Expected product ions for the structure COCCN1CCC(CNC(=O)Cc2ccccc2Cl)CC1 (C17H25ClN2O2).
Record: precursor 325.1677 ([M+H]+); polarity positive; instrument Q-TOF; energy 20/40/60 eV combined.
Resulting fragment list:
abundant (>30%): m/z 125.0157 [C7H6Cl+], 156.1390 [C9H18NO+], 325.1685 [C17H26ClN2O2+]
less abundant (5-30%): m/z 98.0966 [C6H12N+], 124.1125 [C8H14N+], 293.1413 [C16H22ClN2O+]
low abundance (<5%): m/z 81.0698 [C6H9+], 89.0386 [C7H5+], 96.0808 [C6H10N+], 154.1233 [C9H16NO+], 250.0997 [C14H17ClNO+]
